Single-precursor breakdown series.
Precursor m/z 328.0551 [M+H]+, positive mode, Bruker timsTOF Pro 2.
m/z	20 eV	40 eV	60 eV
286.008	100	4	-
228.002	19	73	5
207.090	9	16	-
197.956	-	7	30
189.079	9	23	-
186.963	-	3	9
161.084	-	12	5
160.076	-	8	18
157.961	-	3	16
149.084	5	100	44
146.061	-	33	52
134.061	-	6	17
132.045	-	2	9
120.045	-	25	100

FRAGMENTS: 286.008 C11H13BrNO3+, 228.002 C9H11BrNO+, 207.090 C11H13NO3+, 197.956 C7H5BrNO+, 189.079 C11H11NO2+, 161.084 C10H11NO+, 160.076 C10H10NO+, 157.961 C5H5BrN+
FORMULA: C14H18BrNO3
SMILES: N1(C(=O)COC(C)C)CC(C)Oc2cc(Br)ccc21
